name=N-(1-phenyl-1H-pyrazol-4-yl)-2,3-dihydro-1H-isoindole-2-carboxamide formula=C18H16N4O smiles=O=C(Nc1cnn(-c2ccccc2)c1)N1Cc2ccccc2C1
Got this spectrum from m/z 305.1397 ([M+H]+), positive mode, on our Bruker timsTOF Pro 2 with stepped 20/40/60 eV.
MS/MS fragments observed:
91.055 14 | 116.050 8 | 117.058 8 | 118.066 8 | 120.081 23 | 131.061 17 | 143.061 16 | 146.061 24 | 158.070 7 | 168.057 7 | 186.067 100 | 305.140 46
Collision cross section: 179.0
